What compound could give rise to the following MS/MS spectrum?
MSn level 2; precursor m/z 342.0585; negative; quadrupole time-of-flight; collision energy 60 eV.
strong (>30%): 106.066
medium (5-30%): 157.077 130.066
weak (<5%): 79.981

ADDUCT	[M-H]-
FORMULA	C13H17N3O4S2
RDBE	7
SMILES	Cc1cccc(-n2ccnc2S(=O)(=O)CCCS(N)(=O)=O)c1
